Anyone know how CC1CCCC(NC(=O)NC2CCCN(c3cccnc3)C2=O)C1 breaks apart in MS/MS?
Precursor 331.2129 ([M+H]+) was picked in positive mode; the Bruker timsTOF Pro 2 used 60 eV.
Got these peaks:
70.0665 (8, C4H8N+), 78.0350 (12, C5H4N+), 79.0427 (7, C5H5N+), 95.0619 (29, C5H7N2+), 96.0453 (14, C5H6NO+), 105.0458 (17, C6H5N2+), 107.0614 (12, C6H7N2+), 121.0404 (12, C6H5N2O+), 131.0612 (7, C8H7N2+), 132.0688 (26, C8H8N2+), 145.0767 (7, C9H9N2+), 147.0923 (100, C9H11N2+), 174.1036 (16, C10H12N3+), 175.0878 (13, C10H11N2O+), 190.0980 (7, C10H12N3O+), 218.0933 (36, C11H12N3O2+)
Ion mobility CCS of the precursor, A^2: 188.6
